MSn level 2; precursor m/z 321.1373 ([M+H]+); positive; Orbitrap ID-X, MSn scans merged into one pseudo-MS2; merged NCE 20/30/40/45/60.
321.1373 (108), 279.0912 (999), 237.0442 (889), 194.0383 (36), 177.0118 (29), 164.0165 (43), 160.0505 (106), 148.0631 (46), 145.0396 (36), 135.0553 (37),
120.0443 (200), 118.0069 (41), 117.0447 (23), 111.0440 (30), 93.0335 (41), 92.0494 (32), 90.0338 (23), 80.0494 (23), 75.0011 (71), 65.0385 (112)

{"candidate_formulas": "C15H20N4O2S (-2.1 ppm), C10H23F2N2O5P (-3.9 ppm), C23H16N2 (-4.1 ppm); 25 CHNOPSFCl formulas within 5 ppm", "formula": "C15H20N4O2S", "fragments": "279.0912 C12H15N4O2S+; 237.0442 C9H9N4O2S+; 65.0385 C5H5+", "smiles": "CCCSc1n[nH]c(=O)nc1Nc1ccccc1OC(C)C"}
